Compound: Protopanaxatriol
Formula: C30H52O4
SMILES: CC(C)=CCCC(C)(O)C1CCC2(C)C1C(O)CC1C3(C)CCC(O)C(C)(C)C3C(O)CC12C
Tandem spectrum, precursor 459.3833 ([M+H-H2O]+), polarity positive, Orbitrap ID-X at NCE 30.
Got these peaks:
strong (>30%): 95.085 [C7H11+] 107.085 [C8H11+] 109.101 [C8H13+] 119.085 [C9H11+] 123.117 [C9H15+] 133.101 [C10H13+] 135.117 [C10H15+] 147.117 [C11H15+] 161.133 [C12H17+] 187.148 [C14H19+] 189.164 [C14H21+] 203.180 [C15H23+] 205.159 [C14H21O+] 207.175 [C14H23O+] 217.195 [C16H25+] 221.191 [C15H25O+]
